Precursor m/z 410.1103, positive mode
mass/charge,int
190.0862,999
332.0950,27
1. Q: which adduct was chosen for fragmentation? [M+H-2H2O]+
2. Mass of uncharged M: 445.1242
3. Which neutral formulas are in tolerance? C20H23N5O3S2 (-0.2 ppm), C11H20F5N5O8 (+2.1 ppm), C17H24FN5O4S2 (-2.7 ppm); 132 CHNOPSFCl formulas within 5 ppm
4. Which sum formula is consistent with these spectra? C20H23N5O3S2
5. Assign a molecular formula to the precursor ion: C20H20N5OS2+
6. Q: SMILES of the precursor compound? O=S(=O)(c1cc(-c2noc(C3CCCC3)n2)cs1)N1CCN(c2ccccn2)CC1
7. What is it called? 1-{[4-(5-CYCLOPENTYL-1,2,4-OXADIAZOL-3-YL)THIOPHEN-2-YL]SULFONYL}-4-(PYRIDIN-2-YL)PIPERAZINE
8. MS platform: Orbitrap ID-X
9. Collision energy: 20% (normalized)
